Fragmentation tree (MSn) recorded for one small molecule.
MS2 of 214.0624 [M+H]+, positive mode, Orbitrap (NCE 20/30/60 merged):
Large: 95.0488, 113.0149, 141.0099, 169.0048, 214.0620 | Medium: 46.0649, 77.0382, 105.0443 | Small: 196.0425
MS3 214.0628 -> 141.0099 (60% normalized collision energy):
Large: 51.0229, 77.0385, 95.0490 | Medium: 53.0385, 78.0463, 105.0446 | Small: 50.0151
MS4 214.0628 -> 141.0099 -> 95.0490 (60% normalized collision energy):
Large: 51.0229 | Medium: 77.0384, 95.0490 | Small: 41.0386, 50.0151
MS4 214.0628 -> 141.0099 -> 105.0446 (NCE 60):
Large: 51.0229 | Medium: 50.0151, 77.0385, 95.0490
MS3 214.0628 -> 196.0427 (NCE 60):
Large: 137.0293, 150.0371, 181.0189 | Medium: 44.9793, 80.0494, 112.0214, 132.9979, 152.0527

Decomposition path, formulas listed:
C10H13ClNO2+ -(C3H7NO)-> C7H6ClO+
Formula: C10H12ClNO2
Smiles: CN(C)C(C(=O)O)c1ccc(Cl)cc1
